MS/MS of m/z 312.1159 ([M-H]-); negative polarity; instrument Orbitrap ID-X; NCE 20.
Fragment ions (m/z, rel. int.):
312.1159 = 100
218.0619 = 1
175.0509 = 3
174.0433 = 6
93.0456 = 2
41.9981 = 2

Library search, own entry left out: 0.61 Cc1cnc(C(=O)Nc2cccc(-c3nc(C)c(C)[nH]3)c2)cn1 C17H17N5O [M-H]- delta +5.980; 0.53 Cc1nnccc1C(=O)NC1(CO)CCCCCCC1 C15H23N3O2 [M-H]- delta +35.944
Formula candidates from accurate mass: C11H24ClN3O3S (+1.6 ppm), C17H16FN3O2 (+1.7 ppm), C16H21ClFNO2 (-4.2 ppm); 18 CHNOPSFCl formulas within 5 ppm
Neutral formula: C17H16FN3O2
Determine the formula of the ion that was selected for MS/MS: C17H15FN3O2-
Write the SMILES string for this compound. CN1C(=O)CC(C(=O)Nc2ccncc2)C1c1ccc(F)cc1
